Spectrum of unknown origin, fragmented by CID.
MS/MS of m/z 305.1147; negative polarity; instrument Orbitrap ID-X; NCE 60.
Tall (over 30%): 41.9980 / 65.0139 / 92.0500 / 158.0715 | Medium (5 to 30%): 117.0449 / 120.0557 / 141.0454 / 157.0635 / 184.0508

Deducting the [M-H]- adduct from the precursor gives 305.1147 + 1.0073 = 306.1220 Da.
Against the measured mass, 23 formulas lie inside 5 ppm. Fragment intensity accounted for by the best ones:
C16H14N6O -3.0 ppm, 100%
C8H16ClFN10 -4.0 ppm, 90%
C9H19N6O4P +4.7 ppm, 81%
Peak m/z 41.9980 is consistent with CNO-, a subformula of C16H14N6O but not of C8H16ClFN10.
The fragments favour C16H14N6O (-3.0 ppm; RDBE 13).
How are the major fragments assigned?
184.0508 C10H6N3O-, loss of C6H7N3
158.0715 C9H8N3-, loss of C7H5N3O
157.0635 C9H7N3-, loss of C7H6N3O
141.0454 C9H5N2-, loss of C7H8N4O
120.0557 C6H6N3-, loss of C10H7N3O
65.0139 C3HN2-, loss of C13H12N4O
41.9980 CNO-, loss of C15H13N5; cyanate
Q: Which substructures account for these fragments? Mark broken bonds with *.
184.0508 *C(=O)c1cnn(-c2ccccc2)c1N
158.0715 *c1cnn(-c2ccccc2)c1N
157.0635 *c1cnn(-c2ccccc2)c1N
141.0454 *c1cnn(-c2ccccc2)c1*
Output: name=5-amino-1-phenyl-N'-(3-pyridinylmethylene)-1H-pyrazole-4-carbohydrazide; formula=C16H14N6O; smiles=Nc1c(C(=O)NN=Cc2cccnc2)cnn1-c1ccccc1
